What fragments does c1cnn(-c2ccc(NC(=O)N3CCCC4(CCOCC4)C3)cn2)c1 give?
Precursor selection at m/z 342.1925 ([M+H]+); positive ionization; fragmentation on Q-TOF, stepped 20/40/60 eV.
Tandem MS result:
342.1934 49
187.0628 100
160.0521 4
159.0562 3
158.0486 5
156.1390 6
133.0408 3
131.0614 2
119.0249 8
117.0581 11
CCS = 187.0
